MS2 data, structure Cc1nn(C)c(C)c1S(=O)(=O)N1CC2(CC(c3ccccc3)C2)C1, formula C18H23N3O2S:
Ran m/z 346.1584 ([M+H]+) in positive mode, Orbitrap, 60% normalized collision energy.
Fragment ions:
{"msms": {"56.0493": 42, "91.0540": 18, "109.0758": 16, "110.0836": 100, "112.0219": 21, "140.0170": 48, "173.0379": 19, "202.0645": 53}}
